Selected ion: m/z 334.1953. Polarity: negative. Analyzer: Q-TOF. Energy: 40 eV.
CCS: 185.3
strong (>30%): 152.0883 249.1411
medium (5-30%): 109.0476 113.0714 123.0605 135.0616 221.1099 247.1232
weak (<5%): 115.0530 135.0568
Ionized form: [M-H]-. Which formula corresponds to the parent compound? C18H26FN3O2. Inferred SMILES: CC(C)NC(=O)N1CCCC1C(=O)NCCCc1cccc(F)c1.
